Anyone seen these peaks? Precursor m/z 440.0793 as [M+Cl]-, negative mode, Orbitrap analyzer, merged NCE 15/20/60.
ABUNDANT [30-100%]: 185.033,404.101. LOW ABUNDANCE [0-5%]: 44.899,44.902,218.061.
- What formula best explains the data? C20H15F4N3O2
- What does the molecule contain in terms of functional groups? amide, alcohol, nitrile, benzene ring, indole, trifluoromethyl, aryl fluoride
- SMILES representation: C(=O)(Nc1ccc(C#N)c(C(F)(F)F)c1)C(C)(O)Cn1ccc2cc(F)ccc21
- What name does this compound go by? (R)-UT-155
